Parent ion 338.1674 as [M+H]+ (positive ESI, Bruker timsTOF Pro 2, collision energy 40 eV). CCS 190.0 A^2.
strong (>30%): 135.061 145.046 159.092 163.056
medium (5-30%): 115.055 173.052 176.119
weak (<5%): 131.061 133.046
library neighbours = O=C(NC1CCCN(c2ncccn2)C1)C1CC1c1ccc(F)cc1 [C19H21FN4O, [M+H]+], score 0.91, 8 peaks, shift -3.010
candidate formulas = C20H20FN3O (+3.2 ppm), C16H26ClF2NO2 (-5.6 ppm), C10H24N7O4P (-7.8 ppm), C11H24ClN7O3 (-8.3 ppm), C9H22F3N5O5 (+8.4 ppm); 36 CHNOPSFCl formulas within 10 ppm
formula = C20H20FN3O
fragments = 163.056 C10H8FO+; 145.046 C10H6F+; 135.061 C9H8F+
rdbe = 12
smiles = O=C(NCCCc1nc2ccccc2[nH]1)C1CC1c1ccc(F)cc1
